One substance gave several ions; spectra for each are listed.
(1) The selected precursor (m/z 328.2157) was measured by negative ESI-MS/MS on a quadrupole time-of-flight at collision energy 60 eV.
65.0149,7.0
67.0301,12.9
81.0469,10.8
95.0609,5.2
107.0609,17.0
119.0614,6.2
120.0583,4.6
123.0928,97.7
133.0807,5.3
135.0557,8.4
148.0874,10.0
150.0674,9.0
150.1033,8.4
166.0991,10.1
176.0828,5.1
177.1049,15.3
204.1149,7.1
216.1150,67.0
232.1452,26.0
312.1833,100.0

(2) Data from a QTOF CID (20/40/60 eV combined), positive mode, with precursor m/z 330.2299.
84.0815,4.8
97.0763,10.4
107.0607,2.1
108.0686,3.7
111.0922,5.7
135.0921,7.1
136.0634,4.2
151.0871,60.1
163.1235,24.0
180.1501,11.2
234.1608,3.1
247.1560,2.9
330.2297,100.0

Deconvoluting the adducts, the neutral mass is 329.2230 from 328.2157 as [M-H]-, 329.2226 from 330.2299 as [M+H]+.
Question: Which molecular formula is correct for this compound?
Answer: C18H27N5O
Question: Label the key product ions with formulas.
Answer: from the [M+H]+ precursor, 180.1501 C10H18N3+, 163.1235 C10H15N2+, 151.0871 C8H11N2O+, 135.0921 C8H11N2+, 97.0763 C5H9N2+
Question: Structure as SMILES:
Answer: O=C(c1cc(C(C)(C)C)n[nH]1)N1CCCCC1c1nccn1CC
